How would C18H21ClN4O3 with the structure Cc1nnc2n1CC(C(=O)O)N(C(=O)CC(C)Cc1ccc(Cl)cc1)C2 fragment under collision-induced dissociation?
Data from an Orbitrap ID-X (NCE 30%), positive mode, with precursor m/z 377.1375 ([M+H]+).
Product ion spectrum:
> 44.050 6;
> 84.056 3;
> 114.066 6;
> 125.015 8;
> 139.098 100;
> 177.047 8;
> 183.088 20;
> 195.057 34
